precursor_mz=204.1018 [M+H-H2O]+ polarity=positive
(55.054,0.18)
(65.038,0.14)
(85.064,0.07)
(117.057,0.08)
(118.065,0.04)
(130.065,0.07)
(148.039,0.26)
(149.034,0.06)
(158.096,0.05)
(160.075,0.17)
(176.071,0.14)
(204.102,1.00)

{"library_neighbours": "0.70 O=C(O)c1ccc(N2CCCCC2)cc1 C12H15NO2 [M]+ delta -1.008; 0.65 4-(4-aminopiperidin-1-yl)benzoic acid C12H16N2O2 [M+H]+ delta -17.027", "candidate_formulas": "C12H15NO3 (-0.5 ppm), C10H17F2NS (+0.5 ppm), C7H16ClN5O (+3.4 ppm), C6H16N5O2P (+4.2 ppm)", "formula": "C12H15NO3", "groups": "carboxylic acid; alcohol; aniline nitrogen; benzene ring; piperidine", "name": "4-(4-hydroxypiperidin-1-yl)benzoic acid", "smiles": "O=C(O)c1ccc(N2CCC(O)CC2)cc1", "instrument": "Orbitrap ID-X", "collision_energy": "merged NCE 20/45/60"}
